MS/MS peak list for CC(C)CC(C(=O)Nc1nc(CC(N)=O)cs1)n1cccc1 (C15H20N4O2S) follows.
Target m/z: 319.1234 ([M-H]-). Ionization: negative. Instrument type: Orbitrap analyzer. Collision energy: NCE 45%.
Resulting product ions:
(41.0140, 3);(41.9980, 3) CNO-;(57.9751, 2);(113.0172, 100) C4H5N2S-;(204.1133, 30);(276.1167, 13) C14H18N3OS-
